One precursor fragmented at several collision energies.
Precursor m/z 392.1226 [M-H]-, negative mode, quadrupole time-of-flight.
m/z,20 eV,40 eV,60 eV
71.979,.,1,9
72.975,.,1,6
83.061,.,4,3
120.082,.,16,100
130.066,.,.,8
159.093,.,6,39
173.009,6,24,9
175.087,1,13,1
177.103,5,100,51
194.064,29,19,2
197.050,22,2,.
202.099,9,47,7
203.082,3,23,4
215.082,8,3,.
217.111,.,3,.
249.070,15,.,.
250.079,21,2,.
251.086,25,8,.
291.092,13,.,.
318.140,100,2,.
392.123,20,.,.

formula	C17H23N5O2S2
smiles	Cc1cccc(C)c1NC(=O)CNC(=O)CSc1nnc(NC(C)C)s1
name	N-{[(2,6-dimethylphenyl)carbamoyl]methyl}-2-({5-[(propan-2-yl)amino]-1,3,4-thiadiazol-2-yl}sulfanyl)acetamide
